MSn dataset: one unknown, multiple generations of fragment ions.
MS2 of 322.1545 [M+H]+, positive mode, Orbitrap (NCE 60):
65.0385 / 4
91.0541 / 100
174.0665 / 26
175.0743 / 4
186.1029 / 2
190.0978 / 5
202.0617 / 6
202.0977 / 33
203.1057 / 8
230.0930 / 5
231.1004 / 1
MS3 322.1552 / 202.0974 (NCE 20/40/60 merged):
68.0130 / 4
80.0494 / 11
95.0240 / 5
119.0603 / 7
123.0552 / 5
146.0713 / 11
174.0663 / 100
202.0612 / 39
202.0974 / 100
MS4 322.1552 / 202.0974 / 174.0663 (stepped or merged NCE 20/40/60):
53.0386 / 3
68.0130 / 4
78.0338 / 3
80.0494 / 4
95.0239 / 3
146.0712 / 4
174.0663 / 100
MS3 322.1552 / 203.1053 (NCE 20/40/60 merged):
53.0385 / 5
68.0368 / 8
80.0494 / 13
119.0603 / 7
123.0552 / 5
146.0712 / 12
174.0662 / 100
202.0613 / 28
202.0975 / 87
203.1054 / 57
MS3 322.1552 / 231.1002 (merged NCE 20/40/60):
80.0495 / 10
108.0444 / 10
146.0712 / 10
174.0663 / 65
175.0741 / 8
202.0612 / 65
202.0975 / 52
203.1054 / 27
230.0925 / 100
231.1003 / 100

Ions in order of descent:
C19H20N3O2+, minus C8H8O gives C11H12N3O+, minus C2H4 gives C9H8N3O+
C19H20N3O2+, minus C8H7O gives C11H13N3O+
C19H20N3O2+, minus C7H7 gives C12H13N3O2+
formula: C19H19N3O2
smiles: n1(CC)ccnc(Nc2ccc(OCc3ccccc3)cc2)c1=O
